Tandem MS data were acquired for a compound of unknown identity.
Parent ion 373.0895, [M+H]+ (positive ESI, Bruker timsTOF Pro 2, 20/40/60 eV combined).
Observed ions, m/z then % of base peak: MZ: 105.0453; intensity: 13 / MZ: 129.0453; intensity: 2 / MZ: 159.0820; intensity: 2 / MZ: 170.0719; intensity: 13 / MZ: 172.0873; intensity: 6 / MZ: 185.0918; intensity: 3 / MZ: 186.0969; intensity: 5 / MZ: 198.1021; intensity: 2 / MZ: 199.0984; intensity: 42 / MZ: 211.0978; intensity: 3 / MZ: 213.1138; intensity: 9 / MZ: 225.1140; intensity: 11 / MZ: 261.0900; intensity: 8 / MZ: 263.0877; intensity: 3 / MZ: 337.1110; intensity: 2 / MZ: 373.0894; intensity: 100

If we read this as [M+H]+, the neutral should be 373.0895 - 1.0073 = 372.0822 Da.
Of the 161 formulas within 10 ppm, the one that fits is C18H17ClN4OS (+2.9 ppm, RDBE 12).
MS2 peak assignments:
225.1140 C13H13N4+, loss of C5H5ClOS
213.1138 C12H13N4+, loss of C6H5ClOS
199.0984 C11H11N4+, loss of C7H7ClOS
172.0873 C10H10N3+, loss of C8H8ClNOS
170.0719 C10H8N3+, loss of C8H10ClNOS
105.0453 C6H5N2+, loss of C12H13ClN2OS
Fragment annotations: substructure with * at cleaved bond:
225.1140 *CCN(C*)c1cc(C)nc(-c2cccnc2)n1
172.0873 *c1cc(C)nc(-c2cccnc2)n1
170.0719 *c1cc(C)nc(-c2cccnc2)n1
Which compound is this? 2-(5-chlorothiophen-2-yl)-4-[6-methyl-2-(pyridin-3-yl)pyrimidin-4-yl]morpholine, C18H17ClN4OS, SMILES Cc1cc(N2CCOC(c3ccc(Cl)s3)C2)nc(-c2cccnc2)n1.
